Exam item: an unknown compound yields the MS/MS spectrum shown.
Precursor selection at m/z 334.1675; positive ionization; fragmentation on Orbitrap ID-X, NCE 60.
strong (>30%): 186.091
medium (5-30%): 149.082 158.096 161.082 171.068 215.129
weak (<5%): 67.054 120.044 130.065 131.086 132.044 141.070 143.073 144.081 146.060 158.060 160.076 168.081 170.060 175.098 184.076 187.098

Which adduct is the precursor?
[M+H]+
What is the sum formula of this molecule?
C19H19N5O
Give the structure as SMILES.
Cn1c(N2CCCC(c3nc4ccccc4o3)C2)nc2cccnc21
